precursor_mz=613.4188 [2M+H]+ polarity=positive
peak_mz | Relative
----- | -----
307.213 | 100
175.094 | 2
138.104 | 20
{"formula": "C16H26N4O2", "precursor_ion": "C32H53N8O4+", "smiles": "COCC1CCC(NC(=O)NC2CCCc3cn[nH]c32)CC1", "instrument": "Bruker timsTOF Pro 2", "collision_energy": "20 eV", "ccs": "231.8"}
